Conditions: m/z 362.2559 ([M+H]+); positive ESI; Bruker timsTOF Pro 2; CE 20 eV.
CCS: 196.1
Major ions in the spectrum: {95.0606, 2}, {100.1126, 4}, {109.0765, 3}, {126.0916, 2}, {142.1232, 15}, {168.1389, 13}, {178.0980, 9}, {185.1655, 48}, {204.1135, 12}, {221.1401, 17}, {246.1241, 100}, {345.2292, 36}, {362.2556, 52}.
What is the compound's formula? C19H31N5O2. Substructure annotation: amide, lactam, secondary amine, pyrazole. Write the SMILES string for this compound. CC(CC(=O)N1CCCCCC1)NC1CCC(=O)NC1c1cnn(C)c1.
